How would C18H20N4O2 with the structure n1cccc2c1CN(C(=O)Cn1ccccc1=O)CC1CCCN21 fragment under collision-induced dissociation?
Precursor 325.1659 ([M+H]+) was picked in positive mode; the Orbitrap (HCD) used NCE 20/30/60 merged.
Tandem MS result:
strong (>30%): 136.039 [C7H6NO2+] 190.134 [C11H16N3+] 108.044 [C6H6NO+] 80.049 [C5H6N+]
medium (5-30%): 325.166 [C18H21N4O2+] 173.107 [C11H13N2+] 126.055 96.044 [C5H6NO+]
weak (<5%): 161.107 [C10H13N2+]
